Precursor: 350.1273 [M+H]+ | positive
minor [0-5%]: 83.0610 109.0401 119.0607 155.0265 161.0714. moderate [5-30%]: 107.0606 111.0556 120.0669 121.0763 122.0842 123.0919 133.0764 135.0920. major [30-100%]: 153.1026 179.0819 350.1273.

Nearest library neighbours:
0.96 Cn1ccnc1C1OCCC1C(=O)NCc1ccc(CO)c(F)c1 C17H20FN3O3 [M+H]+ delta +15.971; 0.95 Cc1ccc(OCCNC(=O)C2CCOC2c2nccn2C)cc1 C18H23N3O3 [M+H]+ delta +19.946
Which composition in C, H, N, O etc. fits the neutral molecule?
C17H20ClN3O3
Fragment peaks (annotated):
179.0819 C9H11N2O2+, 153.1026 C8H13N2O+, 135.0920 C8H11N2+, 123.0919 C7H11N2+, 122.0842 C7H10N2+
What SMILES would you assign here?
Cn1ccnc1C1OCCC1C(=O)NCCOc1ccc(Cl)cc1
Instrument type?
Bruker timsTOF Pro 2
CE:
20/40/60 eV combined
CCS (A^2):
176.4
